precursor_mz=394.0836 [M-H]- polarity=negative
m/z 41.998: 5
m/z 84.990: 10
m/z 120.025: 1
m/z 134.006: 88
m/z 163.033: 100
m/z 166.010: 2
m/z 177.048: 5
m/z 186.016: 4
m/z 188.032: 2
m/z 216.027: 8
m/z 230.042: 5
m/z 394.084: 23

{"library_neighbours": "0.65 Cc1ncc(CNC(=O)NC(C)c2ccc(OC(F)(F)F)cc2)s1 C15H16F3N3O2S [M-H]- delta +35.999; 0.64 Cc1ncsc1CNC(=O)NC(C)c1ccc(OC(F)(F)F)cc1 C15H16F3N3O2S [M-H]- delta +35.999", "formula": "C18H16F3N3O2S", "fragments": "84.990 CF3O-, 41.998 CNO-", "diagnostic_ions": "41.998 = cyanate", "smiles": "c1cc(OC(F)(F)F)ccc1CNC(=O)CN(C)c1nc2ccccc2s1", "instrument": "Orbitrap ID-X", "collision_energy": "30% (normalized)"}
